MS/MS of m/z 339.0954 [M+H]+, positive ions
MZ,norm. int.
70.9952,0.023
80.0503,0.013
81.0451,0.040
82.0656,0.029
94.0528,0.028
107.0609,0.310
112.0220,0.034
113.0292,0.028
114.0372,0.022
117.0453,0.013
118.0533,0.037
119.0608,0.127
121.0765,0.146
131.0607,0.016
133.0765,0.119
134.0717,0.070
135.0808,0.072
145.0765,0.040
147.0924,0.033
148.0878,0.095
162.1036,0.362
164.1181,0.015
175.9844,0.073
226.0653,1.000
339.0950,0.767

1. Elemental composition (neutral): C14H18N4O2S2
2. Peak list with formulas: 226.0653 C9H12N3O2S+, 162.1036 C9H12N3+, 121.0765 C7H9N2+, 119.0608 C7H7N2+, 107.0609 C6H7N2+
3. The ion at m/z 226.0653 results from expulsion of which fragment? C5H7NS
4. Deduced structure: Cc1nc(C)c(S(=O)(=O)N2CCC(c3ncccn3)CC2)s1
5. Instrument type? Bruker timsTOF Pro 2
6. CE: stepped 20/40/60 eV
7. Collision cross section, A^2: 172.9
